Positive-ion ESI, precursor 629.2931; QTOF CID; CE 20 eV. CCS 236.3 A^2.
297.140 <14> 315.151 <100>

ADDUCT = [2M+H]+
FORMULA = C18H19FN2O2
SMILES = O=C1C(Nc2cccc(CO)c2)CCCN1c1ccccc1F
